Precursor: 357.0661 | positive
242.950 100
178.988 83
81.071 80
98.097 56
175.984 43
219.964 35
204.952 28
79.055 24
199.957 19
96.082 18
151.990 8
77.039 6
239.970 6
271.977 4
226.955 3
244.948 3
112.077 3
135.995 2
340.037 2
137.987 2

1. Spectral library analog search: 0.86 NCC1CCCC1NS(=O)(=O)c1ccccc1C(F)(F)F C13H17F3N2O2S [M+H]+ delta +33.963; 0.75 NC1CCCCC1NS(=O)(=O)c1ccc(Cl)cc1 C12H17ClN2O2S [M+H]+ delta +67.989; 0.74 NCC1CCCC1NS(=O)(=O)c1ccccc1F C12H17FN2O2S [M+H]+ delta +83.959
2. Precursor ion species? [M+H]+
3. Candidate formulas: C15H10FN6O2P (+0.4 ppm), C13H16ClF3N2O2S (+4.2 ppm), C11H20Cl2F2O6 (-4.7 ppm); 145 CHNOPSFCl formulas within 10 ppm
4. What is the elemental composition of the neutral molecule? C13H16ClF3N2O2S
5. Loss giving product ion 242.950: C6H14N2
6. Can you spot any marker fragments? 77.039 = phenyl
7. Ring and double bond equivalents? 5
8. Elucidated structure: NC1CCCCC1NS(=O)(=O)c1c(Cl)cccc1C(F)(F)F
9. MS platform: Bruker timsTOF Pro 2
10. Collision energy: 40 eV
11. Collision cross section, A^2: 167.9
